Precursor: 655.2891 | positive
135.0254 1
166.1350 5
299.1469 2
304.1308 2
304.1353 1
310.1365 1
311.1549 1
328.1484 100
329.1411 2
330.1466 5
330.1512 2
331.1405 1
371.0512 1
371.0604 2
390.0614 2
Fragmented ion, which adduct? [2M+H]+. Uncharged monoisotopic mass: 327.1405. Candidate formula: C18H21N3OS. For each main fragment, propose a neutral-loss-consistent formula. 328.1484 C18H22N3OS+; 166.1350 C9H16N3+. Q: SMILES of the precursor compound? c1ccc2c(c1)SCC2C(=O)N1CCCC(c2cc(C)[nH]n2)C1. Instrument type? Bruker timsTOF Pro 2. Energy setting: 40 eV. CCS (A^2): 250.9.
